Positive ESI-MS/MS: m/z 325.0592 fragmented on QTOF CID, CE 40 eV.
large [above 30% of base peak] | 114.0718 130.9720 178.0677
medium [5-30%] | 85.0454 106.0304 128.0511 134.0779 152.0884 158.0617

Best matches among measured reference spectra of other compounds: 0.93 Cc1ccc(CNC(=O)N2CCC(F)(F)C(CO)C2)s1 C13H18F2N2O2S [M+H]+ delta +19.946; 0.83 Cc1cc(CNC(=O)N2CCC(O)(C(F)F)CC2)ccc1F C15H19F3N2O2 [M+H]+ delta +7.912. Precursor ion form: [M+H]+. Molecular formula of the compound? C12H15ClF2N2O2S. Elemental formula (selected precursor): C12H16ClF2N2O2S+. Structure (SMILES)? O=C(NCc1ccc(Cl)s1)N1CCC(F)(F)C(CO)C1.
